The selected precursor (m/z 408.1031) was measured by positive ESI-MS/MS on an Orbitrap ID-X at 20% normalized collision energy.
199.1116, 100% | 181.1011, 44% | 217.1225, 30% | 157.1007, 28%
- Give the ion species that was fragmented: [M+H]+
- Formula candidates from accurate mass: C20H22ClNO4S (0.0 ppm), C19H22NO5PS (+0.5 ppm), C18H15F6NO3 (+0.5 ppm), C21H23ClFNS2 (+3.4 ppm), C10H14F5N7O5 (-4.5 ppm); 91 CHNOPSFCl formulas within 5 ppm
- MolecularFormula: C20H22ClNO4S
- Give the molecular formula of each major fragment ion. 217.1225 C14H17O2+, 199.1116 C14H15O+, 181.1011 C14H13+, 157.1007 C12H13+
- What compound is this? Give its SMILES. Cc1ccc2c(c1CCC(=O)O)CCC(NS(=O)(=O)c1ccc(Cl)cc1)C2
- Compound: terutroban
